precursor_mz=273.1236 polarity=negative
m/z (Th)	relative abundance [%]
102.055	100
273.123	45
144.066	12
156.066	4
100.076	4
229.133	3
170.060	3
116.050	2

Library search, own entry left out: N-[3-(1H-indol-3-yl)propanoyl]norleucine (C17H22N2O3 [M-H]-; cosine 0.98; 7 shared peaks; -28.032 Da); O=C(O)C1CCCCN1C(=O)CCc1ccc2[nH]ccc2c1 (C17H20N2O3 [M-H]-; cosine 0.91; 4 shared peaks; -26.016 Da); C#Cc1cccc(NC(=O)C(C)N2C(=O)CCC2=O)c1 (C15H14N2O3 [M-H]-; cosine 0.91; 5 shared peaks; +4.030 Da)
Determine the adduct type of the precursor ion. [M-H]-
Possible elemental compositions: C8H15FN8O2 (+2.5 ppm), C15H18N2O3 (-3.2 ppm), C15H21ClF2 (+3.3 ppm); 10 CHNOPSFCl formulas within 5 ppm
Empirical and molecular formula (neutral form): C15H18N2O3
Proposed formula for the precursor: C15H17N2O3-
What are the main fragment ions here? 229.133 C14H17N2O-, 156.066 C7H10NO3-, 144.066 C6H10NO3-, 102.055 C4H8NO2-, 100.076 C5H10NO-
Which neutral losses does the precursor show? CO2 (carbon dioxide) to 229.133
Class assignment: Organic acids and derivatives > Carboxylic acids and derivatives > Amino acids, peptides, and analogues
Enter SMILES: C(=O)(O)C(CC)NC(=O)CCc1c[nH]c2ccccc12
Instrument: Orbitrap ID-X
Energy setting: NCE 20
